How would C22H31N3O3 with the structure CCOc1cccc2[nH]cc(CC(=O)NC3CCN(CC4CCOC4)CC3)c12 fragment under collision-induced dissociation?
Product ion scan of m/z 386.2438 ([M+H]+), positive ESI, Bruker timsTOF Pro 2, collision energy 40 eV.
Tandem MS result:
STRONG (> 30 %)	98.097	174.092
MEDIUM (5–30 %)	131.073	146.097	168.139	185.166	285.161	386.246
